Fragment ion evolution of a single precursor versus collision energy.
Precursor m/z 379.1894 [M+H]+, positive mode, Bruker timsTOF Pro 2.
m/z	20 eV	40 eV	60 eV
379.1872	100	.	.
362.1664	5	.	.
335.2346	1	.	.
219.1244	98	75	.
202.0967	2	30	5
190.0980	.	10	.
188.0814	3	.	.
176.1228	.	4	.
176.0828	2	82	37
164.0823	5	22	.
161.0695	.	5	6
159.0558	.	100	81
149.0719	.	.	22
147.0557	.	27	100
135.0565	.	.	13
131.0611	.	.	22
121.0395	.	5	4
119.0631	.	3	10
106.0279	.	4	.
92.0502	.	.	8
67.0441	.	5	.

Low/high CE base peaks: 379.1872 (C20H23N6O2+) / 147.0557 (C8H7N2O+).
{"fragments": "219.1244 C11H15N4O+; 149.0719 C8H9N2O+; 147.0557 C8H7N2O+; 135.0565 C7H7N2O+; 131.0611 C8H7N2+", "formula": "C20H22N6O2", "smiles": "Cn1c(CN2CCN(c3ncccc3C(N)=O)CC2)nc2ccccc2c1=O"}
